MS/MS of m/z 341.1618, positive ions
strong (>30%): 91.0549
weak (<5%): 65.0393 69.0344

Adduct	[M+H]+
Formula	C18H20N4O3
Fragments	91.0549 C7H7+
Diagnostic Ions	91.0549 = benzyl/tropylium
Smiles	CC1CC(=O)NCCN1C(=O)c1ccc(=O)n(Cc2ccccc2)n1
Instrument	Bruker timsTOF Pro 2
Collision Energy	60 eV
Ccs	174.7
